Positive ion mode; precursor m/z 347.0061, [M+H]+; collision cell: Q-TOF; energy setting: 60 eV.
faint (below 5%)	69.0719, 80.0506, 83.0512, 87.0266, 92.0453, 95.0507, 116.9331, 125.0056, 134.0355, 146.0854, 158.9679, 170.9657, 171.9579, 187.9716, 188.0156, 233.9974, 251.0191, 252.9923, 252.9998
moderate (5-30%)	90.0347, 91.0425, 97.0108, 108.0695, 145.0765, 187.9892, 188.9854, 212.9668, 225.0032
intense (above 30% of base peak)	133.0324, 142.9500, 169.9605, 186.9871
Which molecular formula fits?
C12H15BrN2O3S
Identify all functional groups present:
amide, pyridine, aryl bromide
Suggested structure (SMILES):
Cc1nc(NC(=O)CC2CCS(=O)(=O)C2)ccc1Br
